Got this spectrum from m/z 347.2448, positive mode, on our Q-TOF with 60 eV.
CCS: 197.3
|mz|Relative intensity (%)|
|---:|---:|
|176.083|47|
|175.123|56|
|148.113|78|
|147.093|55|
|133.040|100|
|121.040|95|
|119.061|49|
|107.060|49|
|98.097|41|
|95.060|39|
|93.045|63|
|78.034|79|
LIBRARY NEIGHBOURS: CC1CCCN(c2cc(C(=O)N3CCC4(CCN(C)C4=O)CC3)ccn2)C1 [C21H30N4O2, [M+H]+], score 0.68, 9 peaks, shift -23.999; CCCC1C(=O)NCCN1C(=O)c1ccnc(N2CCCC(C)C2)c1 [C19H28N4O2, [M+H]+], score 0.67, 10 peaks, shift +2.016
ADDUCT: [M+H]+
FORMULA: C19H30N4O2
PRECURSOR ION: C19H31N4O2+
SMILES: OC(C)CN1CCN(C(=O)c2ccnc(N3CCCCC3C)c2)CC1
